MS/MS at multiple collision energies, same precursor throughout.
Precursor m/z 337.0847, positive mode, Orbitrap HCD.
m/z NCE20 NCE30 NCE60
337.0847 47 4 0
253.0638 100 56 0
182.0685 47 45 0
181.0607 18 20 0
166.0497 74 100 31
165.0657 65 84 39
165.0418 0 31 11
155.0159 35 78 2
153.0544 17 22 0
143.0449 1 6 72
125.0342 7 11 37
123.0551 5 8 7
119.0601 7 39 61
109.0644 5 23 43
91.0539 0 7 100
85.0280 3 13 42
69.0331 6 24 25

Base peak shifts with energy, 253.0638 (C11H13N2O3S+) first, then 91.0539 (C7H7+) at the top of the ramp.
Adduct	[M+H]+
Formula	C15H16N2O5S
Smiles	c1cc(C)ccc1S(=O)(=O)NNc1oc(C)cc(=O)c1C(C)=O
